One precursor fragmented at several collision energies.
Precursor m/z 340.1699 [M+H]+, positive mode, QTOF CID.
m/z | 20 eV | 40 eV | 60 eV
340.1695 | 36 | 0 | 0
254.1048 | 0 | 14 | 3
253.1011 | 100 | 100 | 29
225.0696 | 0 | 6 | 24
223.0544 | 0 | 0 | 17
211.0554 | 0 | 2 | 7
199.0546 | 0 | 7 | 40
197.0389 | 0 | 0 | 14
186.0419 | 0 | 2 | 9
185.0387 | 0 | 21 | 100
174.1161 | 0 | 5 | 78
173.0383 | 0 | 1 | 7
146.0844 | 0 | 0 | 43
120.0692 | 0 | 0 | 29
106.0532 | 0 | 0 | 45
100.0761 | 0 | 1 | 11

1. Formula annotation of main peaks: 253.1011 C12H17N2O2S+; 225.0696 C10H13N2O2S+; 223.0544 C10H11N2O2S+; 174.1161 C11H14N2+; 146.0844 C9H10N2+; 120.0692 C7H8N2+; 106.0532 C6H6N2+; 100.0761 C5H10NO+
2. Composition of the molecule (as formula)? C16H25N3O3S
3. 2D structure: O=S(C)(=O)c1ccc(N2CCC(CN3CCOCC3)CC2)nc1
4. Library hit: 4-{[1-(5-methanesulfonylpyridin-2-yl)piperidin-4-yl]methyl}morpholine
